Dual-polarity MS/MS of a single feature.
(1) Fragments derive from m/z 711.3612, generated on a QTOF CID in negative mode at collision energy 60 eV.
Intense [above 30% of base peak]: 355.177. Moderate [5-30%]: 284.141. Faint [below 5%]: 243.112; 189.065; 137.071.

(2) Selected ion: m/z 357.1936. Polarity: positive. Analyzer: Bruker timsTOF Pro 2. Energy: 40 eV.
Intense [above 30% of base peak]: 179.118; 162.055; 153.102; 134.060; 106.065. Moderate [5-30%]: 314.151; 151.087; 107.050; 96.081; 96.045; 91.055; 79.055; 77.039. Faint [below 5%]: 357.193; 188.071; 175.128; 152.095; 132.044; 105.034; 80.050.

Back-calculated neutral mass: 356.1842 from 711.3612 as [2M-H]-; 356.1863 from 357.1936 as [M+H]+.
formula: C19H24N4O3
fragments: from the [M+H]+ precursor, 179.118 C10H15N2O+; 162.055 C9H8NO2+; 153.102 C8H13N2O+; 134.060 C8H8NO+; 106.065 C7H8N+
smiles: CCc1nnc(C2CCCN(C(=O)c3cc(C4CC4)[nH]c(=O)c3)C2C)o1
